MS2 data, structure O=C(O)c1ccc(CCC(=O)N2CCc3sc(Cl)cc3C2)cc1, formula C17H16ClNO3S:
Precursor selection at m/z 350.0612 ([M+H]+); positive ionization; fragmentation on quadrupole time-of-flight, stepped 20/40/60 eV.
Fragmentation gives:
large [30-100%]: 173.9969; 110.0608 [C6H8NO+]; 91.0548 [C7H7+]. medium [5-30%]: 138.0374 [C7H8NS+]. small [0-5%]: 171.9988 [C7H7ClNS+]; 135.9973.
